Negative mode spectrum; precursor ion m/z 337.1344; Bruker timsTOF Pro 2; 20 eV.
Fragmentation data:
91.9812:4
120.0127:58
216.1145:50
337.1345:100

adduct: [M-H]-
formula: C15H22N4O3S
precursor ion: C15H21N4O3S-
smiles: O=C(c1n[nH]c2c1CCC2)N1CCCC(N2CCCS2(=O)=O)C1
